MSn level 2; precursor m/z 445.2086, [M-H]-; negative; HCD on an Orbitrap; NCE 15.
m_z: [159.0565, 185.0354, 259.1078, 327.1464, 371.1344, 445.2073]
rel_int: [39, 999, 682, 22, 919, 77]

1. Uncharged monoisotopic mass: 446.2165
2. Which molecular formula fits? C22H30N4O6
3. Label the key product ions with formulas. 371.1344 C18H19N4O5-; 259.1078 C14H15N2O3-; 185.0354 C10H5N2O2-
4. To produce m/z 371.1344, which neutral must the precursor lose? C4H10O
5. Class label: Benzene and substituted derivatives / Phenylcarbamic acid esters
6. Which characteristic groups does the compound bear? amide, carbamate, benzene ring
7. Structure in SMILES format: CC(C)(C)OC(=O)Nc1ccc(-c2cc(C(=O)NCCCCCCC(=O)NO)no2)cc1
